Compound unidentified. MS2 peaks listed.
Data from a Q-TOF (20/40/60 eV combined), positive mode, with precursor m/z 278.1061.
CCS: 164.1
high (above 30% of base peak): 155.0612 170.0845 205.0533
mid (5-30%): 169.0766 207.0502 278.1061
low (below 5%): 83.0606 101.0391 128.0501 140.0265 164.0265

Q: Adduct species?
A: [M+H]+
Q: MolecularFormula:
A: C14H16ClN3O
Q: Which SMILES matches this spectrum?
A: n1(C)ccnc1C(NC(=O)CC)c1ccc(Cl)cc1
